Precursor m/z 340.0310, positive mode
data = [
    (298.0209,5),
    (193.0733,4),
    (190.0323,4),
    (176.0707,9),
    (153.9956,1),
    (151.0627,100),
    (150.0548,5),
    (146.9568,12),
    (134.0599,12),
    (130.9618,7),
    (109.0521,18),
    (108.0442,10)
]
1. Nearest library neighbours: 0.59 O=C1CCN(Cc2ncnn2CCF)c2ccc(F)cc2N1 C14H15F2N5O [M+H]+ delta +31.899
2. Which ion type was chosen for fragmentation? [M+H]+
3. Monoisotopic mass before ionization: 339.0235
4. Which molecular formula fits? C14H13NO5S2
5. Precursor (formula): C14H14NO5S2+
6. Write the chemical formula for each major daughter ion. 151.0627 C8H9NO2+; 146.9568 C4H3O2S2+; 134.0599 C8H8NO+
7. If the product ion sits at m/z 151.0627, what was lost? C6H5O3S2
8. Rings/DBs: 9
9. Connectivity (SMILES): c1cc(N(C(C)=O)S(=O)(=O)c2cccs2)ccc1OC(C)=O
10. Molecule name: 4-[acetyl(2-thienylsulfonyl)amino]phenyl acetate
11. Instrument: Orbitrap ID-X
12. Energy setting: 30% (normalized)
